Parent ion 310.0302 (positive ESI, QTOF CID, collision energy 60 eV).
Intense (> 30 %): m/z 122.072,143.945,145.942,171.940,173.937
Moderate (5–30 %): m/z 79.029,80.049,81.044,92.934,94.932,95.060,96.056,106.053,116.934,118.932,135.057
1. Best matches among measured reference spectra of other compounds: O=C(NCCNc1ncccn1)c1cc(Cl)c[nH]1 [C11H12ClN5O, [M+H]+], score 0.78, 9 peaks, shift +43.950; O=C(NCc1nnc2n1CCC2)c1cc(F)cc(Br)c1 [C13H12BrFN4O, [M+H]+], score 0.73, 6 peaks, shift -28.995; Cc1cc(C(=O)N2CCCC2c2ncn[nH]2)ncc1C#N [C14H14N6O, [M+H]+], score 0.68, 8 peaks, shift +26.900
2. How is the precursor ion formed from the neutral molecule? [M+H]+
3. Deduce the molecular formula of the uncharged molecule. C11H12BrN5O
4. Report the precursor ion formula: C11H13BrN5O+
5. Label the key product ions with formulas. 171.940 C5H3BrNO+, 143.945 C4H3BrN+, 122.072 C6H8N3+
6. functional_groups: amide; pyrimidine; aryl bromide
7. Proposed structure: O=C(NCCNc1ncccn1)c1cc(Br)c[nH]1
